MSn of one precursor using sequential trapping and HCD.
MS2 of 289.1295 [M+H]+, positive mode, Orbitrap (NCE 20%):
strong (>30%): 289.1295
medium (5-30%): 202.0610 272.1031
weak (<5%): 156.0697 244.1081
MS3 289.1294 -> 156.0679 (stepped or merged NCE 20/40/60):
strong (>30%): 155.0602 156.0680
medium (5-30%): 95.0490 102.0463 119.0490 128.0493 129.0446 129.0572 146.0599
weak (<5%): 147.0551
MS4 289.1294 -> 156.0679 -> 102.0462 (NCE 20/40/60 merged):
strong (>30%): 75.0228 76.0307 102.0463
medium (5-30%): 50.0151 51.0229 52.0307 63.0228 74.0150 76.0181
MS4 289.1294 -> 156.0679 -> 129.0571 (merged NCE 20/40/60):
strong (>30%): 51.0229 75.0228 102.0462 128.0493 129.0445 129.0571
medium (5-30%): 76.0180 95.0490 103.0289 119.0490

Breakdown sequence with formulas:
C14H17N4O3+ -(C4H9N2O3)-> C10H8N2+ -(C2H2N2)-> C8H6+
C14H17N4O3+ -(C4H9N2O3)-> C10H8N2+ -(CHN)-> C9H7N+
formula	C14H16N4O3
smiles	CC(C)(CNc1ccnc2c([N+](=O)[O-])cccc12)C(N)=O
